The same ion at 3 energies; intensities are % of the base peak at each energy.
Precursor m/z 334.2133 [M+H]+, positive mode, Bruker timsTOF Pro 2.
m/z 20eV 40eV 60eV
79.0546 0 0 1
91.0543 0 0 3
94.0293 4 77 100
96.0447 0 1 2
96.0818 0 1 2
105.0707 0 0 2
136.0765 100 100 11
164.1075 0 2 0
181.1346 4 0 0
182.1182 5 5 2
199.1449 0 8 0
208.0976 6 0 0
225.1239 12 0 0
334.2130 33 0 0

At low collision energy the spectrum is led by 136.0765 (C8H10NO+); at high energy, 94.0293 (C5H4NO+) takes over.
1. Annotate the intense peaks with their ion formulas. 225.1239 C11H17N2O3+, 136.0765 C8H10NO+, 94.0293 C5H4NO+
2. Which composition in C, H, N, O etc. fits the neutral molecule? C18H27N3O3
3. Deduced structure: CC(C)n1cccc1C(=O)N1CCC(C2OCCC2C(N)=O)CC1
4. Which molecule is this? (2R,3S)-2-{1-[1-(propan-2-yl)-1H-pyrrole-2-carbonyl]piperidin-4-yl}oxolane-3-carboxamide
